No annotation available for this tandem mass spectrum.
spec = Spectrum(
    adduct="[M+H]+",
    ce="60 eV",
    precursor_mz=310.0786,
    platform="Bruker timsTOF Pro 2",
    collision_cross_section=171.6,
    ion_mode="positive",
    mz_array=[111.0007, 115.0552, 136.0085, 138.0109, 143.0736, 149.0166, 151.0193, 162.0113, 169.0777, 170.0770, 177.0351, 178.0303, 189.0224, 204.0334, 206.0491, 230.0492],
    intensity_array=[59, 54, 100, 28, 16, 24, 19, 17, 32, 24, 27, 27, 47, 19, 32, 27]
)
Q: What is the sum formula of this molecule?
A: C14H16ClN3OS
Q: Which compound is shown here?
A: 6-(2-chlorophenyl)-N-(1-methanesulfinylpropan-2-yl)pyridazin-3-amine
Q: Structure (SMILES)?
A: CC(CS(C)=O)Nc1ccc(-c2ccccc2Cl)nn1
